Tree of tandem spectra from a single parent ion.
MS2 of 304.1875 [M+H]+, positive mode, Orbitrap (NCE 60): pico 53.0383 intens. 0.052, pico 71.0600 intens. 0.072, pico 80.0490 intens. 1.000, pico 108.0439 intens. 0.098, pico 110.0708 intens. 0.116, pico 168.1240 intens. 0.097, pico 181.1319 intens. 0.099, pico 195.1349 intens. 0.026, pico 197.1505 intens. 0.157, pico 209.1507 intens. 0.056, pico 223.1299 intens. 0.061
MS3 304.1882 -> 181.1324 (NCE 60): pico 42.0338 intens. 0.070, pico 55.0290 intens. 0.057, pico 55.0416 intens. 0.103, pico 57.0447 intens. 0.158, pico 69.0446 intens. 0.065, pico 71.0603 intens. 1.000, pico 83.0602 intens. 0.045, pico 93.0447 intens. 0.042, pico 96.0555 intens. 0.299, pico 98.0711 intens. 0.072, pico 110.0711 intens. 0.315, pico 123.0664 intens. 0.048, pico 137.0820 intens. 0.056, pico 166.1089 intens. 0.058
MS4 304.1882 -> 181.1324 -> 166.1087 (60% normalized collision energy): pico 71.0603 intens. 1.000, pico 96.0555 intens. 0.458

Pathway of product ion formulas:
C14H22N7O+ -(C6H7N2O)-> C8H15N5+ -(CH3)-> C7H12N5+
Question: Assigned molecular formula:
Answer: C14H21N7O
Question: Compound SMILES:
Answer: CN(C)c1nc(CNC(=O)Cn2cccc2)nc(N(C)C)n1
